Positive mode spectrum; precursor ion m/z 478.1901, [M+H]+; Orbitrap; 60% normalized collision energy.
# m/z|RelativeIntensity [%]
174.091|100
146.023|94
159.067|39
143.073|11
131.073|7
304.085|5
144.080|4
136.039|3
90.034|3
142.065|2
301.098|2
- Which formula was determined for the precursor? C25H28N5O3S+
- Determine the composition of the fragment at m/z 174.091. C11H12NO+
- Interpret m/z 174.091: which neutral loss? C14H16N4O2S
- Formula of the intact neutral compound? C25H27N5O3S
- Can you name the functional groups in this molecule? amide, methoxy, benzene ring, indole
- Compound: N-(3-{[2-(5-METHOXY-1H-INDOL-3-YL)ETHYL]CARBAMOYL}PHENYL)-5-(2-METHYLPROPYL)-1,3,4-THIADIAZOLE-2-CARBOXAMIDE
- 2D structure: COc1ccc2[nH]cc(CCNC(=O)c3cccc(NC(=O)c4nnc(CC(C)C)s4)c3)c2c1
